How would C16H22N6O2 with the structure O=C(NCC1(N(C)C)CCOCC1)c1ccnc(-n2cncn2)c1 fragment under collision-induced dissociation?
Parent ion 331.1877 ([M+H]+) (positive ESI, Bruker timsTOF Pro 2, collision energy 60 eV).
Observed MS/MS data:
77.039, 80 "C6H5+"
79.055, 24 "C6H7+"
91.030, 79 "C5H3N2+"
97.066, 127 "C6H9O+"
118.041, 831
121.040, 25 "C6H5N2O+"
145.052, 999 "C7H5N4+"
146.036, 84
163.063, 58
173.047, 255 "C8H5N4O+"
Collision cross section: 184.6
